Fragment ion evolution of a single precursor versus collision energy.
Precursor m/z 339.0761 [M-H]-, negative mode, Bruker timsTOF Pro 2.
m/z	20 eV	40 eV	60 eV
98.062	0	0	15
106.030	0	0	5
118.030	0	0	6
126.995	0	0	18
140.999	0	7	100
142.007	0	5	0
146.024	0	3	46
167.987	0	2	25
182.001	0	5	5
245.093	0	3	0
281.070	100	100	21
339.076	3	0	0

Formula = C15H17ClN2O5
Smiles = c1(NC(=O)CN2CCCCC2=O)ccc(OCC(=O)O)c(Cl)c1
